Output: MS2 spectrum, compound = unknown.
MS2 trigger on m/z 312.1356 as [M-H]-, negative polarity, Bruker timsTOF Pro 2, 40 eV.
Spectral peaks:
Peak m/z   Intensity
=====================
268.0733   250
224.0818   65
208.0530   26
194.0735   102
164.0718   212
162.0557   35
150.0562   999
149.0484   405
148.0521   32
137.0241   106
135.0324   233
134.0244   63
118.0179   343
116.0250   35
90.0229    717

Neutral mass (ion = [M-H]-): 312.1356 + 1.0073 = 313.1429 Da.
Formula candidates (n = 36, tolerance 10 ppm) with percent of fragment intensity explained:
C17H19N3O3 +0.8 ppm, 100%
C12H20ClN7O +3.5 ppm, 98%
C11H20N7O2P +4.0 ppm, 100%
C15H24NO4P -4.5 ppm, 97%
C10H16FN9O2 +5.7 ppm, 100%
Rather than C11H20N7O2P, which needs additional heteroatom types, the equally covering C17H19N3O3 is selected (+0.8 ppm, RDBE 10).
How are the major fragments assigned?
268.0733 C14H10N3O3-, loss of C3H8
224.0818 C13H10N3O-, loss of C4H8O2
164.0718 C9H10NO2-, loss of C8H8N2O
118.0179 C6H2N2O-, loss of C11H16NO2
90.0229 C5H2N2-, loss of C12H16NO3
Spectrum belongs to 4-cyano-N-[(4-ethoxy-3-methoxyphenyl)methyl]-N-methyl-1H-pyrrole-2-carboxamide (C17H19N3O3); structure given as CCOc1ccc(CN(C)C(=O)c2cc(C#N)c[nH]2)cc1OC.
